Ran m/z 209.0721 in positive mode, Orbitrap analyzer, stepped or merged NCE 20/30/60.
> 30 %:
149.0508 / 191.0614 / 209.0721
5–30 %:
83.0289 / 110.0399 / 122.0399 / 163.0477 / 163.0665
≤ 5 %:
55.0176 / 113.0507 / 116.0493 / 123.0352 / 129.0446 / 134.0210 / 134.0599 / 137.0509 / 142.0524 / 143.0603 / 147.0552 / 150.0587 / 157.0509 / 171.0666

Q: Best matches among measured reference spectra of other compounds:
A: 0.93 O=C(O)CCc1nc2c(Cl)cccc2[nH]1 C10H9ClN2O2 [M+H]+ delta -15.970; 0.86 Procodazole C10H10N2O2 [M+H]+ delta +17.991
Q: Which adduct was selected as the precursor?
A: [M+H]+
Q: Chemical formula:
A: C10H9FN2O2
Q: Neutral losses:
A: H2O (water) to 191.0614, CH2O2 (formic acid (or H2O + CO)) to 163.0665, C2H4O2 (acetic acid) to 149.0508
Q: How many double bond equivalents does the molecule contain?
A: 7
Q: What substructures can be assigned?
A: carboxylic acid; benzene ring; imidazole; aryl fluoride
Q: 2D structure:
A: O=C(O)CCc1nc2c(F)cccc2[nH]1
Q: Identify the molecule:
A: 3-(4-fluoro-1H-1,3-benzodiazol-2-yl)propanoic acid
